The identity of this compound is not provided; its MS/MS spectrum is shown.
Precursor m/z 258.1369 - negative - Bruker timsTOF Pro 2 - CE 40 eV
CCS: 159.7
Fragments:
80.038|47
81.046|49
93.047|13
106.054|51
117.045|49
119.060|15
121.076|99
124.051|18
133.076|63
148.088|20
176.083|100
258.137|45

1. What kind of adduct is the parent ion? [M-H]-
2. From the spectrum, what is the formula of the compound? C13H17N5O
3. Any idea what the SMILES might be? Cn1nccc1C(=O)N1CCCC(c2ncc[nH]2)C1
